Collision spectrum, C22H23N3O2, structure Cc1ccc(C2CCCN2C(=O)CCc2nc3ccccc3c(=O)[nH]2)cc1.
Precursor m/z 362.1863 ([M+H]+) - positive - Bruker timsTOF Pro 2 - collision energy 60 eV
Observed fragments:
77.038; 0.026 [C6H5+]
92.050; 0.063 [C6H6N+]
105.070; 0.089 [C8H9+]
117.070; 0.036 [C9H9+]
120.045; 0.075
130.066; 0.112 [C9H8N+]
130.078; 0.056 [C10H10+]
132.045; 0.126
145.102; 0.078 [C11H13+]
155.061; 0.085 [C10H7N2+]
173.072; 1.000 [C10H9N2O+]
201.067; 0.119 [C11H9N2O2+]
